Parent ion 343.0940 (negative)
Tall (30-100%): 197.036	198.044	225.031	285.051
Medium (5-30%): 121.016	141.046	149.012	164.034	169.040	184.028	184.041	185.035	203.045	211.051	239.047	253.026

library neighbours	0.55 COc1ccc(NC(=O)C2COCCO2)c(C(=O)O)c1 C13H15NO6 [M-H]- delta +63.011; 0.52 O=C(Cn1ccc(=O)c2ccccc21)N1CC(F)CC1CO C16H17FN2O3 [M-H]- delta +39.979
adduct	[M-H]-
formula	C17H16N2O6
groups	ester, methoxy, benzene ring, furan, pyrimidine
smiles	COC(=O)c1ccc(Cc2nc3cc(OC)c(OC)cc3c(=O)[nH]2)o1
instrument	Bruker timsTOF Pro 2
collision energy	60 eV
ccs	190.1
